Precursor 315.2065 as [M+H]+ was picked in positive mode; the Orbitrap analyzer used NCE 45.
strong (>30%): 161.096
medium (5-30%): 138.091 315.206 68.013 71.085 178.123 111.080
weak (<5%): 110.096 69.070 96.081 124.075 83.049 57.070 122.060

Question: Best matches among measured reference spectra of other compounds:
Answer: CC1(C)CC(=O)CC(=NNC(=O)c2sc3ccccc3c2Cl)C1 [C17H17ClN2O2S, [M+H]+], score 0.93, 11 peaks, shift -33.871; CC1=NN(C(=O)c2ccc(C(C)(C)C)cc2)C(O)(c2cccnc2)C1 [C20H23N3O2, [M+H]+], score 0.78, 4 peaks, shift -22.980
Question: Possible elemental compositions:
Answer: C19H26N2O2 (-0.7 ppm), C10H28FN6O2P (-1.0 ppm), C12H26N8S (-2.8 ppm), C14H26F4N2O (+3.5 ppm); 11 CHNOPSFCl formulas within 5 ppm
Question: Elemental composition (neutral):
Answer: C19H26N2O2
Question: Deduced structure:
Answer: CC1(C)CC(=O)C=C(NNC(=O)c2ccc(C(C)(C)C)cc2)C1
